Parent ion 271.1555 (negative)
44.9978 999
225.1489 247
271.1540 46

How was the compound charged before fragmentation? [M+HCOO]-. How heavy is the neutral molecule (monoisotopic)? 226.1569. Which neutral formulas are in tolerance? C13H22O3 (+1.8 ppm). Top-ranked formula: C13H22O3. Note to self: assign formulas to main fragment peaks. 225.1489 C13H21O3-. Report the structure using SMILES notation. CC1=CC(=O)CC(C)(C)C1(O)CCC(C)O. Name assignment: Dihydrovomifoliol. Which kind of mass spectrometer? Orbitrap ID-X. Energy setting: NCE 15%.
